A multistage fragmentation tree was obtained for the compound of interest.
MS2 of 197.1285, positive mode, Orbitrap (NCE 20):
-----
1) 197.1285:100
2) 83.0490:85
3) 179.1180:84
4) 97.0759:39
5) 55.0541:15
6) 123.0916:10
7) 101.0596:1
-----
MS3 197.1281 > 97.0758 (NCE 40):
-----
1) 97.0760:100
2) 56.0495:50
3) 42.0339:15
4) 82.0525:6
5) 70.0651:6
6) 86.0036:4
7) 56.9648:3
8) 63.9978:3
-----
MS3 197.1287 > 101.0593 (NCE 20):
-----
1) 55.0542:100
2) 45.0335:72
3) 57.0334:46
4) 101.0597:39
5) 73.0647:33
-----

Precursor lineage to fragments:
C10H17N2O2+ -(C5H8O2)-> C5H9N2+
C10H17N2O2+ -(C5H8N2)-> C5H9O2+
- By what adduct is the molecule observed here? [M+H]+
- What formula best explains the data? C10H16N2O2
- SMILES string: OC(=O)C(C)C(C)n1nc(C)cc1C
